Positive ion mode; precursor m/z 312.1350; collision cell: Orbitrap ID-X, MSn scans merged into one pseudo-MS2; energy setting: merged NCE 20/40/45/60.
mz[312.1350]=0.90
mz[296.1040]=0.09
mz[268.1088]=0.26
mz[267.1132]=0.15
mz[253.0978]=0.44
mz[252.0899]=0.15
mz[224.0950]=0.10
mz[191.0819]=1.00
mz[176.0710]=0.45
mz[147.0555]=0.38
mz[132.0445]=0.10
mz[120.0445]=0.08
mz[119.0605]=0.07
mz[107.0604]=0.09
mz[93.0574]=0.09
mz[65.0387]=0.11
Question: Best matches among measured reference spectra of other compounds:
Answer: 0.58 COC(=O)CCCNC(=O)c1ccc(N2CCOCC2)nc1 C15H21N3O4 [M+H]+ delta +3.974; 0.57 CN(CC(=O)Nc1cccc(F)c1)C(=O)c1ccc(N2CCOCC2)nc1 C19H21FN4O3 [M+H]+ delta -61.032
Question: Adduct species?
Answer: [M+H]+
Question: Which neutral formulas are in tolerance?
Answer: C14H18FN3O4 (-1.3 ppm), C9H19ClFN7O2 (+1.4 ppm), C17H17N3O3 (+2.4 ppm); 17 CHNOPSFCl formulas within 5 ppm
Question: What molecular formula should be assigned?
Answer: C17H17N3O3
Question: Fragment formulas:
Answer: 253.0978 C15H13N2O2+, 191.0819 C10H11N2O2+, 176.0710 C10H10NO2+
Question: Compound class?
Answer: Organoheterocyclic compounds / Benzodiazepines
Question: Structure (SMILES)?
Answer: COc1cc2c(cc1OC)C(c1ccc(N)cc1)=NNC(=O)C2
Question: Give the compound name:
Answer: CFM-2
